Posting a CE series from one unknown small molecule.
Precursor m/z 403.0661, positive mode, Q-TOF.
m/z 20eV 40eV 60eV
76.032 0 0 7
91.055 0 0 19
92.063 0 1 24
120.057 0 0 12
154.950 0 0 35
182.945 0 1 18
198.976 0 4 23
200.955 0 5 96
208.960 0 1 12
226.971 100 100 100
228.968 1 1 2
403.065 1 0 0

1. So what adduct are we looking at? [M+H]+
2. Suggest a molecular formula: C19H19BrN2O3
3. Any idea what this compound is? 5-[(7-bromo-2,3-dihydro-1,4-benzodioxin-6-yl)methyl]-1-methyl-2,3,4,5-tetrahydro-1H-1,5-benzodiazepin-2-one
4. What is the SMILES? CN1C(=O)CCN(Cc2cc3c(cc2Br)OCCO3)c2ccccc21
